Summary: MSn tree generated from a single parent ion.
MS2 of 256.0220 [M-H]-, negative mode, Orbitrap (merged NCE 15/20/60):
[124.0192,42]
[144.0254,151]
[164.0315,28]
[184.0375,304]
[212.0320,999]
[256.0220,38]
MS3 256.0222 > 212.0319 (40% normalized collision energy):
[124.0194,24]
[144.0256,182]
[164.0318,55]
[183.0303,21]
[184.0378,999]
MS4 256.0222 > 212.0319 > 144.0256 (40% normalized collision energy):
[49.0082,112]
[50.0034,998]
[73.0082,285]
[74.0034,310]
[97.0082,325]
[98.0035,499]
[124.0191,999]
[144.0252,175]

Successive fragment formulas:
C11H5F3NO3- -(CO2)-> C10H5F3NO-
Formula: C11H6F3NO3
Smiles: O=C(O)c1ncoc1-c1cccc(C(F)(F)F)c1
